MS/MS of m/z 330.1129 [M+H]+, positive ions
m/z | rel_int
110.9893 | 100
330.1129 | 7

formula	C14H15N7OS
fragments	110.9893 C5H3OS+
groups	amide, piperazine, thiophene, pyrimidine
smiles	Cn1nnc2c(N3CCN(C(=O)c4cccs4)CC3)ncnc21
instrument	Orbitrap ID-X
collision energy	NCE 30
